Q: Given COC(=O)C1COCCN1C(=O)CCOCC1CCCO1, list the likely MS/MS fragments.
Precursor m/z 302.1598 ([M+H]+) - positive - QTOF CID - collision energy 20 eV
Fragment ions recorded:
| m/z | rel. int. | ion |
|---|---|---|
| 302.1606 | 49 | C14H24NO6+ |
| 270.1343 | 31 | C13H20NO5+ |
| 242.1392 | 36 | C12H20NO4+ |
| 218.1029 | 12 | C9H16NO5+ |
| 200.0926 | 44 | C9H14NO4+ |
| 186.0765 | 4 | C8H12NO4+ |
| 168.0661 | 7 | C8H10NO3+ |
| 158.0829 | 5 | C7H12NO3+ |
| 157.0865 | 9 | C8H13O3+ |
| 146.0816 | 100 | C6H12NO3+ |
| 144.0658 | 2 | C6H10NO3+ |
| 140.0712 | 3 | C7H10NO2+ |
| 86.0603 | 8 | C4H8NO+ |
| 85.0651 | 30 | C5H9O+ |
Ion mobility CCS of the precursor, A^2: 167.8
